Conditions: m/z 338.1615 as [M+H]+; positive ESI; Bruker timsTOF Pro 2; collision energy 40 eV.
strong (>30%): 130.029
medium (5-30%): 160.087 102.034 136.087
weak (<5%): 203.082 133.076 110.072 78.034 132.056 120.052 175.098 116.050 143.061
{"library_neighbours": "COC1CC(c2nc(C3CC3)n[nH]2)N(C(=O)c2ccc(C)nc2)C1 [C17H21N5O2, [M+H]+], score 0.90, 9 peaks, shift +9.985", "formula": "C18H19N5O2", "fragments": "160.087 C9H10N3+, 130.029 C8H4NO+, 102.034 C7H4N+", "smiles": "COC1CC(c2nc(C3CC3)n[nH]2)N(C(=O)c2ccc(C#N)cc2)C1"}
